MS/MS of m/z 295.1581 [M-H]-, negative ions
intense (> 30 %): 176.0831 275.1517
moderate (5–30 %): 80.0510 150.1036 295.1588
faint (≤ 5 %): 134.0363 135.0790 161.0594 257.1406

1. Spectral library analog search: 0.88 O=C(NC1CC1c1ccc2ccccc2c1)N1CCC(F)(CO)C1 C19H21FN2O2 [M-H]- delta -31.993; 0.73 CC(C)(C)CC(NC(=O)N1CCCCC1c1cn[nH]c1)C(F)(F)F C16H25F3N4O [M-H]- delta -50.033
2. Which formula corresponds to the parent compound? C14H21FN4O2
3. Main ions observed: 275.1517 C14H19N4O2-, 176.0831 C9H10N3O-, 150.1036 C8H12N3-, 80.0510 C5H6N-
4. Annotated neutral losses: FH (hydrogen fluoride) to 275.1517
5. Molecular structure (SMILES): CC(C)(C)c1ccc(NC(=O)N2CCC(F)(CO)C2)nn1
6. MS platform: Bruker timsTOF Pro 2
7. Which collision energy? stepped 20/40/60 eV
8. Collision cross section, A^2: 176.1
